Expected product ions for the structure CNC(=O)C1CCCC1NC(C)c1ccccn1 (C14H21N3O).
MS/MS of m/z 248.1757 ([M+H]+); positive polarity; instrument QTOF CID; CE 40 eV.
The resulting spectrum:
+++ (>30%) at m/z 106.0656 [C7H8N+].
++ (5-30%) at m/z 78.0341 [C5H4N+] 95.0493 [C6H7O+] 112.0765 [C6H10NO+].
+ (<5%) at m/z 67.0544 [C5H7+] 69.0703 [C5H9+] 79.0545 [C6H7+] 80.0497 [C5H6N+] 84.0816 [C5H10N+] 98.0970 [C6H12N+] 108.0809 [C7H10N+] 126.0919 [C7H12NO+].
